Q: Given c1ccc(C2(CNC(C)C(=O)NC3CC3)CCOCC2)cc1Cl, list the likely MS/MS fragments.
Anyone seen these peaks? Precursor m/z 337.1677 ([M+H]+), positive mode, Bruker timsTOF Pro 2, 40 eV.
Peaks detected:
**+++, above 30% of base peak** 125.016 163.031 207.057 252.115
**++, 5-30%** 127.055 128.062 129.069 130.078 139.031 144.094 151.031 156.093 165.047 177.046 179.062 191.063
Collision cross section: 185.2
